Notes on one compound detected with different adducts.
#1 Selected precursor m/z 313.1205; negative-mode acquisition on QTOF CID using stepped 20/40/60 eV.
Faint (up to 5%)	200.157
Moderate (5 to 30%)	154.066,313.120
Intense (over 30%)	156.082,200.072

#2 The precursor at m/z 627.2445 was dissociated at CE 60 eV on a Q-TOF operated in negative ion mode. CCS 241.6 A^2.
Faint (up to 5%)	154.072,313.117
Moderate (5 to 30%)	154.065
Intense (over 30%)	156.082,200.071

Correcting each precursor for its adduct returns 314.1278 from 313.1205 as [M-H]-; 314.1259 from 627.2445 as [2M-H]-.
Formula:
C17H18N2O4
Determine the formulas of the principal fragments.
from the [M-H]- precursor, 156.082 C11H10N-, 154.066 C11H8N-
Tentative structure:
Cn1c(C(=O)N2CCOCC2C(=O)O)ccc1-c1ccccc1
